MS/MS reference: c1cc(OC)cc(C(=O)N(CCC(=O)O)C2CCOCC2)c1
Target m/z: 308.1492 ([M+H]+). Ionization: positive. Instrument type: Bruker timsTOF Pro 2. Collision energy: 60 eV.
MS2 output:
m/z	Int.
77.0387	1.00
92.0259	0.79
107.0496	0.35
129.0696	0.10
156.0791	0.07
85.0643	0.06
135.0451	0.04
134.0604	0.04
64.0287	0.03
63.0228	0.03
79.0564	0.03
142.0522	0.02
107.0139	0.02
CCS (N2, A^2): 169.5
